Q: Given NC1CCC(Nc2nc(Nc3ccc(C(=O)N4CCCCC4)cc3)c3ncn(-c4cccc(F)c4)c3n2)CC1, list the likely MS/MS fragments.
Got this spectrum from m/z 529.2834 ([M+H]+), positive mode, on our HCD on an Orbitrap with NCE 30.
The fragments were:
529.2820 14 C29H34FN8O+
512.2568 31 C29H31FN7O+
462.2040 17 C27H24N7O+
444.1947 100 C24H23FN7O+
432.1945 23 C23H23FN7O+
364.1313 27
98.0961 64 C6H12N+
96.0804 21 C6H10N+
81.0695 14 C6H9+
